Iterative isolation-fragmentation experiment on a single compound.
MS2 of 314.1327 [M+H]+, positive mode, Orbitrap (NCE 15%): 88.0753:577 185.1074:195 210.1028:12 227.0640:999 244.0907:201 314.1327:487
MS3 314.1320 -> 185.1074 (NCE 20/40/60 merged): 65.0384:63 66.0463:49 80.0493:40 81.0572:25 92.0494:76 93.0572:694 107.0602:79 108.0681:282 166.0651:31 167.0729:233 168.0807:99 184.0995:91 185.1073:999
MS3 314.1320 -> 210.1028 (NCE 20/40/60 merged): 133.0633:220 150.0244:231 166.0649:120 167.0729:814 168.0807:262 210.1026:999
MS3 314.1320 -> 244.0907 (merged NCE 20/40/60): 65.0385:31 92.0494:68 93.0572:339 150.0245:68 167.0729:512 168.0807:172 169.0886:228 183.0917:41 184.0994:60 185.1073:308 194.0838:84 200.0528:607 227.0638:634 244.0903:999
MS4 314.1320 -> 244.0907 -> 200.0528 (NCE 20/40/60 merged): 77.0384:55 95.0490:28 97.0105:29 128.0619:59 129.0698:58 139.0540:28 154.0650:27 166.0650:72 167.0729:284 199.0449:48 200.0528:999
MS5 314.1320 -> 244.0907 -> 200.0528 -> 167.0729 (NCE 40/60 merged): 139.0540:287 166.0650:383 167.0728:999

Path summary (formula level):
C17H20N3OS+ -(C5H7NOS)-> C12H13N2+
C17H20N3OS+ -(C4H6O)-> C13H14N3S+ -(CH4N2)-> C12H10NS+ -(HS)-> C12H9N+
formula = C17H19N3OS
smiles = CC(C)C(=O)NC(=S)Nc1ccc(Nc2ccccc2)cc1
